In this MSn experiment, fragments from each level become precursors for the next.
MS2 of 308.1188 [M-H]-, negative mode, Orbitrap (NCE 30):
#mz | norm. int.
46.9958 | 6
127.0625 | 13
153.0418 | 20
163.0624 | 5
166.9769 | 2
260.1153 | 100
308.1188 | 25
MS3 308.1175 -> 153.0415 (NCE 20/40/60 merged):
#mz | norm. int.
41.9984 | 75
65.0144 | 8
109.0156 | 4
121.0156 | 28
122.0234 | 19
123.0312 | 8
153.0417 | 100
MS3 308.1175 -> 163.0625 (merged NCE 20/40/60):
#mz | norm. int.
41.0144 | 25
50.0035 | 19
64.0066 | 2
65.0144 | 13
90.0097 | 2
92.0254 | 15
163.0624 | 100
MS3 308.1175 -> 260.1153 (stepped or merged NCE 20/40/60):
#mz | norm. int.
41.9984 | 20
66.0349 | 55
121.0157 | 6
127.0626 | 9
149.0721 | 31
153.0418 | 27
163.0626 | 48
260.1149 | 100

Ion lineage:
C13H18N5O2S- -(C8H13NS)-> C5H5N4O2-
C13H18N5O2S- -(C6H11NOS)-> C7H7N4O-
C13H18N5O2S- -(CH4S)-> C12H14N5O2-
1. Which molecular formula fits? C13H19N5O2S
2. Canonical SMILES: N(C(=O)C(CCSC)n1cccc1)c1n[nH]c(COC)n1
